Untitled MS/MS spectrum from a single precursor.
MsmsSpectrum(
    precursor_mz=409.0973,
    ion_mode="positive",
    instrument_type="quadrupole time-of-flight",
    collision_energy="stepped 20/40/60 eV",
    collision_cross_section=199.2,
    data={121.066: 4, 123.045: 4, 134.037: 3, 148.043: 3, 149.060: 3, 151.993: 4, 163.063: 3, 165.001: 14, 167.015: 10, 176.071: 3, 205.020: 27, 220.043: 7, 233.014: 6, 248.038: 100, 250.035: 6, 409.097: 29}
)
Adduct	[M+H]+
Formula	C20H16N4O4S
Smiles	COc1cccc(-c2nc(C(=O)Nc3cccc(-c4nnco4)c3)cs2)c1OC
